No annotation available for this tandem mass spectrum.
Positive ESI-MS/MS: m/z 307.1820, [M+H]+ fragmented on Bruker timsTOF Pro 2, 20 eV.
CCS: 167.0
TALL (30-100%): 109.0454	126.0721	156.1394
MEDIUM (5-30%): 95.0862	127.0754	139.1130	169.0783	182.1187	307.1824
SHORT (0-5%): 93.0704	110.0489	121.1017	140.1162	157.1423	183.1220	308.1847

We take [M+H]+, so the intact neutral weighs 307.1820 - 1.0073 = 306.1747 Da.
Within 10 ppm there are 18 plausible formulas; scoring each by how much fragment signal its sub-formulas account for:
C17H23FN2O2 +1.2 ppm, 96%
C14H24F2N2O3 -2.5 ppm, 76%
C10H20F2N8O +6.2 ppm, 92%
C14H27FN2O2S -9.8 ppm, 76%
Assigning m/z 182.1187 as C10H16NO2+ works for C17H23FN2O2; the same peak has no subformula in C10H20F2N8O.
With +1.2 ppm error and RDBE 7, C17H23FN2O2 fits the fragments better than the alternatives.
Here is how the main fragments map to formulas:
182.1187 C10H16NO2+, loss of C7H8FN
169.0783 C8H10FN2O+, loss of C9H14O
156.1394 C9H18NO+, loss of C8H6FNO
139.1130 C9H15O+, loss of C8H9FN2O
126.0721 C7H9FN+, loss of C10H15NO2
121.1017 C9H13+, loss of C8H11FN2O2
109.0454 C7H6F+, loss of C10H18N2O2; fluorobenzyl
95.0862 C7H11+, loss of C10H13FN2O2
Assign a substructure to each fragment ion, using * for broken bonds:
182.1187 *C(=O)NC1CCCC12CCOCC2
169.0783 *NC(=O)NCc1ccccc1F
156.1394 *NC1CCCC12CCOCC2
139.1130 *C1CCCC12CCOCC2
Structure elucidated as O=C(NCc1ccccc1F)NC1CCCC12CCOCC2; its formula is C17H23FN2O2.
